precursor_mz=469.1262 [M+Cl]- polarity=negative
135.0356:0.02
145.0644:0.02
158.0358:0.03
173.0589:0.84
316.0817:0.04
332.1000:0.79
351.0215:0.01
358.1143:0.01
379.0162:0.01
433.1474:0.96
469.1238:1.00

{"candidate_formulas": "C21H21F3N4O3 (+0.5 ppm), C12H28Cl2N8O5 (+1.9 ppm), C22H26O9 (-2.0 ppm), C29H23ClN2 (+4.2 ppm), C16H30ClF2N2O5P (+4.4 ppm); 105 CHNOPSFCl formulas within 5 ppm", "formula": "C21H21F3N4O3", "fragments": "433.1474 C21H20F3N4O3-", "neutral_losses": "ClH (hydrogen chloride) to 433.1474", "rdbe": "12", "groups": "amide, alcohol, aniline nitrogen, benzene ring, trifluoromethyl", "smiles": "c1(NCc2cccc(C(F)(F)F)c2)ccc2nc(C)c(=O)n(CCNC(=O)CO)c2c1", "instrument": "Orbitrap ID-X, MSn scans merged into one pseudo-MS2", "collision_energy": "NCE 20/30/40/60 merged"}
